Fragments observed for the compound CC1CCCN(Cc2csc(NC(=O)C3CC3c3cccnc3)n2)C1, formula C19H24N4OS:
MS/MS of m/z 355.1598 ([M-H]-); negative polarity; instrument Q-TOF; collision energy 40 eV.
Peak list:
strong (>30%): 118.0665 [C8H8N-] 186.0669 355.1614 [C19H23N4OS-]
medium (5-30%): 111.0021 [C4H3N2S-] 116.0524 210.1079 [C10H16N3S-]
